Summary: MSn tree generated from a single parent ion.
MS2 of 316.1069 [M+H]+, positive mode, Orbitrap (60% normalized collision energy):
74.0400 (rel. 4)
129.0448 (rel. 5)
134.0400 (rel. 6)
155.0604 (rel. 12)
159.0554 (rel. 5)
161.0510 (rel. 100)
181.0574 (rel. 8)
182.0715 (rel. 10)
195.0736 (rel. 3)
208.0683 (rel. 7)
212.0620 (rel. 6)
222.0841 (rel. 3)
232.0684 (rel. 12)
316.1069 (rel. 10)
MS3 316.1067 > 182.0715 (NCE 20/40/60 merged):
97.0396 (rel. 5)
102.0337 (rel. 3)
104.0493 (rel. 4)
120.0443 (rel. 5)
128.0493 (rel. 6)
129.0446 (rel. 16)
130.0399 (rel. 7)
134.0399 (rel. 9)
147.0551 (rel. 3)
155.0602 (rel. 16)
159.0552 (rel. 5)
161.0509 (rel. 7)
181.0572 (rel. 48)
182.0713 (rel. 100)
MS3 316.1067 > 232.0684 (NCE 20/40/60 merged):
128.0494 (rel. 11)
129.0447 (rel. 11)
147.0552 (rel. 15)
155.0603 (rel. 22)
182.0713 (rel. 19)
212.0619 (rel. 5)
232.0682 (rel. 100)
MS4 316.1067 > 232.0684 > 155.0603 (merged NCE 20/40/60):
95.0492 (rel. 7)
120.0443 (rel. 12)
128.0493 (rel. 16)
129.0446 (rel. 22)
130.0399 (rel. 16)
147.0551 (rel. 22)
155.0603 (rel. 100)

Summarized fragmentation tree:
C14H14F4N3O+ -(C3H6F4O)-> C11H8N3+
C14H14F4N3O+ -(C2H6F2O)-> C12H8F2N3+ -(C2HF2N)-> C10H7N2+
FORMULA: C14H13F4N3O
SMILES: FC(F)c1nc(N2CCOC(C(F)F)C2)c2ccccc2n1
